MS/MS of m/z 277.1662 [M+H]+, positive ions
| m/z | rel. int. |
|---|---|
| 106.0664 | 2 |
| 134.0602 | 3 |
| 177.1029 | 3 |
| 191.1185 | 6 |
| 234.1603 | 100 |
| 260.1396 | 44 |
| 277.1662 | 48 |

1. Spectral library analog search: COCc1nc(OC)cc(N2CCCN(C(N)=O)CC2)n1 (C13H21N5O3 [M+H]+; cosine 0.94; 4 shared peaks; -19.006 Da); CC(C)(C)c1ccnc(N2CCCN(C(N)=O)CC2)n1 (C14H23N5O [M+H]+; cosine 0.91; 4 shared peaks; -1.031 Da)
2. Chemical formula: C14H20N4O2
3. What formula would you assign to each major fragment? 260.1396 C14H18N3O2+, 234.1603 C13H20N3O+, 191.1185 C11H15N2O+, 134.0602 C8H8NO+
4. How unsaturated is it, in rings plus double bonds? 7
5. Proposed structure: CCc1cccnc1C(=O)N1CCCN(C(N)=O)CC1
6. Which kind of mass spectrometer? Bruker timsTOF Pro 2
7. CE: 20 eV
8. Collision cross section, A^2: 157.5
